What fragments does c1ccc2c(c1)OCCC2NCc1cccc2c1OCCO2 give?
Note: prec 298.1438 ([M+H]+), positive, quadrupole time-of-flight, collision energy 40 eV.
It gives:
[77.0397]=5(C6H5+) [79.0554]=4(C6H7+) [91.0554]=3(C7H7+) [103.0552]=6(C8H7+) [105.0707]=67(C8H9+) [133.0656]=100(C9H9O+) [149.0606]=39(C9H9O2+)
Ion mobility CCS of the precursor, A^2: 242.4
